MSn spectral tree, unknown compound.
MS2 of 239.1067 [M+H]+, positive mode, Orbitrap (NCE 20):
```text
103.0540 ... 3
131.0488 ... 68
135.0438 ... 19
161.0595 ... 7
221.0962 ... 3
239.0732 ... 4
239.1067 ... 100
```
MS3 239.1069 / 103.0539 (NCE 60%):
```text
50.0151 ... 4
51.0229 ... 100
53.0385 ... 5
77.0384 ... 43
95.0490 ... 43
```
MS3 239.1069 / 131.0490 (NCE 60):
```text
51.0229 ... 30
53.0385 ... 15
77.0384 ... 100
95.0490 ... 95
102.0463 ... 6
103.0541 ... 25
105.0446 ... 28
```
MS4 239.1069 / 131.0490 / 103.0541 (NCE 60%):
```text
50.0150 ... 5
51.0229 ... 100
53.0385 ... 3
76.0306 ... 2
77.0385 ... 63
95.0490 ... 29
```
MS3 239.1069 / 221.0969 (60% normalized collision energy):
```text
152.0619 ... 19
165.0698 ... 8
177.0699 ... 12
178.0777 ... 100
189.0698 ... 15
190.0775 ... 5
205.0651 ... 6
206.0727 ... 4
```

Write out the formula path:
C16H15O2+, minus C8H8O2 gives C8H7+
C16H15O2+, minus C7H8O gives C9H7O+, minus CO gives C8H7+
C16H15O2+, minus H2O gives C16H13O+
Formula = C16H14O2
Smiles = COc1ccc(C(=O)C=Cc2ccccc2)cc1
Name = 4'-Methoxychalcone
